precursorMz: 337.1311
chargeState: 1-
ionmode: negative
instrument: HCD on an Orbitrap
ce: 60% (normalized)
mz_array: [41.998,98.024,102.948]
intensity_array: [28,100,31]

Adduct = [M-H]-
Neutral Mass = 338.1379
Precursor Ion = C18H17N4O3-
Fragments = 41.998 CNO-
Diagnostic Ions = 41.998 = cyanate
Formula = C18H18N4O3
Rdbe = 12
Class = Organoheterocyclic compounds > Imidazopyridines
Groups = carboxylic acid; amide; benzene ring; indole; imidazole
Smiles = O=C(O)CCC(=O)N1CCc2[nH]cnc2C1c1cccc2[nH]ccc12
